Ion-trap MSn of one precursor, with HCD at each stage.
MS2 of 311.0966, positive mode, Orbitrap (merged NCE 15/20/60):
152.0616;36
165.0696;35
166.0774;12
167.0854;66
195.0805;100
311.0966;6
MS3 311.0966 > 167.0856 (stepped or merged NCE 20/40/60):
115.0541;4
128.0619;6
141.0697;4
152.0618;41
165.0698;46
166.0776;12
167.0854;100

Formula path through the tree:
C16H15N4OS+ -(C3H4N4OS)-> C13H11+
Precursor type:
[M+H]+
Molecular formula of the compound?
C16H14N4OS
Q: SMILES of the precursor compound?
Cn1nnnc1SC(C(=O)c1ccccc1)c1ccccc1
Title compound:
2-(1-methyltetrazol-5-yl)sulfanyl-1,2-diphenylethanone
